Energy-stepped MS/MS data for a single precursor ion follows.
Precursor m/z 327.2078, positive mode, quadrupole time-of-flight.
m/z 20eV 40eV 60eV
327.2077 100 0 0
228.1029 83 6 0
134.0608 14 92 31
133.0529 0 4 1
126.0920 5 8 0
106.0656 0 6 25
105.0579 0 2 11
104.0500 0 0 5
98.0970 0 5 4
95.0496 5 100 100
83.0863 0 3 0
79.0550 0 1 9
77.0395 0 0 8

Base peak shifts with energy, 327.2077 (C20H27N2O2+) first, then 95.0496 (C6H7O+) at the top of the ramp.
{"adduct": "[M+H]+", "formula": "C20H26N2O2", "smiles": "Cc1ccc(CNc2ccc(C(=O)N3CCCCC3C)cc2C)o1"}
